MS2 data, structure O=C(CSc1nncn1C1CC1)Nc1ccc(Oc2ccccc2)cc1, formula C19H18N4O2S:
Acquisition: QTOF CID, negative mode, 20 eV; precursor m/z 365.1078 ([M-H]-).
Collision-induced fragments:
>30% | 140.029 [C5H6N3S-], 291.126, 365.109 [C19H17N4O2S-]
5-30% | 98.990, 256.044 [C14H10NO2S-]
<5% | 114.013 [C3H4N3S-]
CCS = 192.3
